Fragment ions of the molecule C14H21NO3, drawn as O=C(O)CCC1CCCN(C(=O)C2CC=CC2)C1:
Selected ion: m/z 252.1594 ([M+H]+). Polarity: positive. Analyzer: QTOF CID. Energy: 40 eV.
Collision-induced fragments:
67.056 4
79.055 6
80.050 3
81.034 3
81.071 15
93.070 5
95.050 6
95.086 19
96.081 100
110.097 3
123.081 5
138.093 11
140.108 81
158.118 6
Collision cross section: 154.7
